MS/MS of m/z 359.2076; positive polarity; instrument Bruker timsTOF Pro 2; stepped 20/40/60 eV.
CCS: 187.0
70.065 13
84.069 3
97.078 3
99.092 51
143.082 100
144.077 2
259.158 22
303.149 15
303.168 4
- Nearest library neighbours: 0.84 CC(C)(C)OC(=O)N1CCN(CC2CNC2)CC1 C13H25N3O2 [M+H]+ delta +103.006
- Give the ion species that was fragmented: [M+H]+
- Calc. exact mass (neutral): 358.2005
- Composition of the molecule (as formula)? C19H26N4O3
- Formula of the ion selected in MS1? C19H27N4O3+
- Top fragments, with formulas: 303.149 C15H19N4O3+; 259.158 C14H19N4O+; 143.082 C6H11N2O2+; 99.092 C5H11N2+; 70.065 C4H8N+
- Can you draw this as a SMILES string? CC(C)(C)OC(=O)N1CCN(Cc2nnc(Cc3ccccc3)o2)CC1
